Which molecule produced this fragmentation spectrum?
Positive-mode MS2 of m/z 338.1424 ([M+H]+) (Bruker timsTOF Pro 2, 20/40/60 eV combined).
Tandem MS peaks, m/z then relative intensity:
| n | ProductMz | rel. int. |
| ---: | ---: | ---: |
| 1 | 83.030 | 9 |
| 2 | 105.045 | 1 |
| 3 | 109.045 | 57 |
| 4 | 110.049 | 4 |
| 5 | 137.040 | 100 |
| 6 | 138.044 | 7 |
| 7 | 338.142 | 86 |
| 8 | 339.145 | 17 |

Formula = C18H16FN5O
Smiles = Cc1cc(C(=O)N2CCn3c(nnc3-c3cccnc3)C2)ccc1F
Name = 3-[7-(4-fluoro-3-methylbenzoyl)-5H,6H,7H,8H-[1,2,4]triazolo[4,3-a]pyrazin-3-yl]pyridine
